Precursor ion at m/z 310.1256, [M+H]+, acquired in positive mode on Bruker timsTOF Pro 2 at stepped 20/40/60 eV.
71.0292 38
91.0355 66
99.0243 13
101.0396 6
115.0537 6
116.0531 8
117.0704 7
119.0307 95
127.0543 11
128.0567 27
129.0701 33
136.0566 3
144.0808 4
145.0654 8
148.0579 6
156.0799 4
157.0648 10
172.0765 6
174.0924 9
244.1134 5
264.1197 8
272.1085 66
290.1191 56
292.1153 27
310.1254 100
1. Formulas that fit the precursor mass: C16H17F2NO3 (+2.2 ppm), C11H21ClFN5S (-2.3 ppm), C10H19F4NO5 (-5.2 ppm), C13H24ClNO3S (+5.8 ppm), C14H17ClFN5 (+8.6 ppm); 33 CHNOPSFCl formulas within 10 ppm
2. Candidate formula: C16H17F2NO3
3. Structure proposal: O=C(O)C1CN(C(=O)C2(C(F)F)CC2)CC1c1ccccc1
